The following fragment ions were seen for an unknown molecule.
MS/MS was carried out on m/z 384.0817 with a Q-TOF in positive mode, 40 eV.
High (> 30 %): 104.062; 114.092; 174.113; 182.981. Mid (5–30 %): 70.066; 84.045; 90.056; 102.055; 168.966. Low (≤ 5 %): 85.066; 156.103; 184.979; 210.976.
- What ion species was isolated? [M+H]+
- So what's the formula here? C17H22BrNO4
- Detected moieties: carboxylic acid, amide, benzene ring, aryl bromide
- Structure, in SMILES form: C1CC(N(CCC(=O)O)C(=O)CCc2ccccc2Br)CCO1
- Compound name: 3-[3-(2-bromophenyl)-N-(oxan-4-yl)propanamido]propanoic acid
